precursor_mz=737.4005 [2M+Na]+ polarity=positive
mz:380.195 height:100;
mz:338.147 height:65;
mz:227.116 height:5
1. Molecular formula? C20H27N3O3
2. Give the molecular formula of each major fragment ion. 380.195 C20H27N3NaO3+, 338.147 C17H21N3NaO3+
3. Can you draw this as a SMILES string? CC(C)OC(=O)CCNC(=O)c1c(C)nn(Cc2ccc(C)cc2)c1C
4. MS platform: Bruker timsTOF Pro 2
5. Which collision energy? 60 eV
6. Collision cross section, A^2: 271.8
